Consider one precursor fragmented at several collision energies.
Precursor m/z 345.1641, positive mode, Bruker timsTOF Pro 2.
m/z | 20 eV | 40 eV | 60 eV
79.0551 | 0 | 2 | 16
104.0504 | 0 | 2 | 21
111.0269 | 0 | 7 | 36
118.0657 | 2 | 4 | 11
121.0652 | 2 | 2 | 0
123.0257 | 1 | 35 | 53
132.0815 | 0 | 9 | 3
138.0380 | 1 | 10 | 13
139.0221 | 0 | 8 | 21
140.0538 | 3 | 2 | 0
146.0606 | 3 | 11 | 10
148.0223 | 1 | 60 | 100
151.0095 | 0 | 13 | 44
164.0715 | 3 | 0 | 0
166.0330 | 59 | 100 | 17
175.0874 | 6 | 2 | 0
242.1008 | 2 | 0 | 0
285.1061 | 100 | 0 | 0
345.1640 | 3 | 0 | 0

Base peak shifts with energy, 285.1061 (C16H17N2OS+) first, then 148.0223 (C8H6NS+) at the top of the ramp.
ADDUCT	[M+H]+
FRAGMENTS	285.1061 C16H17N2OS+; 166.0330 C8H8NOS+; 151.0095 C7H5NOS+; 148.0223 C8H6NS+; 146.0606 C9H8NO+; 138.0380 C7H8NS+; 123.0257 C7H7S+; 118.0657 C8H8N+
FORMULA	C19H24N2O2S
SMILES	CC(C)OCc1ccccc1CNC(=O)N1CCc2sccc2C1
